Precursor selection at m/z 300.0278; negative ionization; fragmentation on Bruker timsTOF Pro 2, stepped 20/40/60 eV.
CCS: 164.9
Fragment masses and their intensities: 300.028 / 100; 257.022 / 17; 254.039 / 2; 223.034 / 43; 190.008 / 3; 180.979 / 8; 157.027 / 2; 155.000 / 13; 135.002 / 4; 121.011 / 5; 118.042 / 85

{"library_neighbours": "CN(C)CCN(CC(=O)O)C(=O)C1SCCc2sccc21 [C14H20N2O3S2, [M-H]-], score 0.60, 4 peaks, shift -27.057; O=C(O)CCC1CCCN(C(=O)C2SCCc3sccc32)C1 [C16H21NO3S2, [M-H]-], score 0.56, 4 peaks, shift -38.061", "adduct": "[M-H]-", "neutral_mass": "301.0344", "candidate_formulas": "C14H11N3OS2 (+2.4 ppm), C10H12Cl2F3N3 (-3.2 ppm), C13H16ClNOS2 (-3.7 ppm), C6H10ClF2N7OS (+8.8 ppm); 61 CHNOPSFCl formulas within 10 ppm", "formula": "C14H11N3OS2", "rdbe": "11", "smiles": "N#Cc1cnccc1NC(=O)C1SCCc2sccc21", "name": "N-(3-cyanopyridin-4-yl)-4H,6H,7H-thieno[3,2-c]thiopyran-4-carboxamide"}
